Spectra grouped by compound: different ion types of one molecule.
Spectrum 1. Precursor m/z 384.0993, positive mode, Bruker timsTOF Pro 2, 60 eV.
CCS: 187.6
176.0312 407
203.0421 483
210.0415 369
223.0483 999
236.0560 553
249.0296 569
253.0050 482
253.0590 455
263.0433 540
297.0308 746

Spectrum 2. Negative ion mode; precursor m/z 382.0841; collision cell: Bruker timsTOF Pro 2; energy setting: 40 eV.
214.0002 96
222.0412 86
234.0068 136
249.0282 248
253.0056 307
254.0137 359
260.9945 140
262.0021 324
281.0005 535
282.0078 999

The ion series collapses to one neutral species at 383.0920 from 384.0993 as [M+H]+, 383.0914 from 382.0841 as [M-H]-.
FORMULA	C17H16F3N3O2S
FRAGMENTS	from the [M-H]- precursor, 282.0078 C12H5F3N2OS-, 281.0005 C12H4F3N2OS-, 262.0021 C12H4F2N2OS-, 253.0056 C11H4F3N2S-, 249.0282 C12H4F3N2O-
SMILES	c1cc(-c2cc(C(F)(F)F)c(C#N)c(SCC(=O)NCCC)n2)oc1C
